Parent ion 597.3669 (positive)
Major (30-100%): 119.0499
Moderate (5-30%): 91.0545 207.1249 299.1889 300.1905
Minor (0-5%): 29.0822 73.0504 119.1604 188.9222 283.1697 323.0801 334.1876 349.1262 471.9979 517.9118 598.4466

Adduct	[2M+H]+
Formula	C17H22N4O
Fragments	299.1889 C17H23N4O+; 207.1249 C10H15N4O+; 119.0499 C8H7O+; 91.0545 C7H7+
Smiles	CCn1cnnc1C1CCN(C(=O)c2ccccc2C)CC1
Name	4-(4-ethyl-4H-1,2,4-triazol-3-yl)-1-(2-methylbenzoyl)piperidine
Instrument	Bruker timsTOF Pro 2
Collision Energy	60 eV
Ccs	244.7
